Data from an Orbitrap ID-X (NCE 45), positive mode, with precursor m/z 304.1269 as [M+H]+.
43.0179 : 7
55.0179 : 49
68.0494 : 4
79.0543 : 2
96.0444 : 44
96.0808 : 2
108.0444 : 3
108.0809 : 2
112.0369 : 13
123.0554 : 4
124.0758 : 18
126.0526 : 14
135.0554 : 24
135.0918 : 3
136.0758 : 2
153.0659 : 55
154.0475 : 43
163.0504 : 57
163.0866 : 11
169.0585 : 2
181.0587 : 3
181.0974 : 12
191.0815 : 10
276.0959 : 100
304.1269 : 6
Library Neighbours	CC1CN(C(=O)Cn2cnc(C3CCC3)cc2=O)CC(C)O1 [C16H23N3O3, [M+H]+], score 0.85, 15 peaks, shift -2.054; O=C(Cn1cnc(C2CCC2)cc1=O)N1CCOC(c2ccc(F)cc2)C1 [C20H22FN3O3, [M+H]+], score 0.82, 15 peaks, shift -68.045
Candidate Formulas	C13H16F3N3O2 (+0.5 ppm), C11H13N9O2 (+1.3 ppm), C15H20ClF2NO (-1.7 ppm), C16H18FN3S (-3.0 ppm), C10H17F4N3O3 (-3.2 ppm); 18 CHNOPSFCl formulas within 5 ppm
Formula	C13H16F3N3O2
Smiles	CN(CC(F)(F)F)C(=O)Cn1cnc(C2CCC2)cc1=O
